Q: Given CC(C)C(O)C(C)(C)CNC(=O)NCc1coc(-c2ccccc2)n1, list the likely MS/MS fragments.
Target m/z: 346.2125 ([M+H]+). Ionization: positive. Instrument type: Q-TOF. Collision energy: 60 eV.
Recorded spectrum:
-----
77.0390: 8
103.0546: 100
105.0338: 2
130.0657: 14
158.0604: 2
-----
